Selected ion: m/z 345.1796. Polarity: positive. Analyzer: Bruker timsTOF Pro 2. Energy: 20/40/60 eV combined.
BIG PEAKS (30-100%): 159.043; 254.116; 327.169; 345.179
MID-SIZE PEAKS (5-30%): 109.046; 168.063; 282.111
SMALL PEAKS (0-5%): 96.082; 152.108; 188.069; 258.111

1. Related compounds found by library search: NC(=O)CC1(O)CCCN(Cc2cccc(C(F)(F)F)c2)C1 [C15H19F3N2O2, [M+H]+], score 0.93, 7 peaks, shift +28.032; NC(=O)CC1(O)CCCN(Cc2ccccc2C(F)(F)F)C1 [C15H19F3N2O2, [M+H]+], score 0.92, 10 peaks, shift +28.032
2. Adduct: [M+H]+
3. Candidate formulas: C17H23F3N2O2 (+3.4 ppm), C11H25FN4O7 (+4.6 ppm), C20H20N6 (-7.6 ppm); 48 CHNOPSFCl formulas within 10 ppm
4. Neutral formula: C17H23F3N2O2
5. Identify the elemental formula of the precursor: C17H24F3N2O2+
6. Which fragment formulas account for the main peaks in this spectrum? 327.169 C17H22F3N2O+; 282.111 C15H15F3NO+; 159.043 C8H6F3+
7. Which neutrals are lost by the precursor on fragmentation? H2O (water) to 327.169
8. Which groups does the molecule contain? amide, alcohol, tertiary amine, benzene ring, piperidine, trifluoromethyl
9. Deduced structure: CN(C)C(=O)CC1(O)CCCN(Cc2ccccc2C(F)(F)F)C1
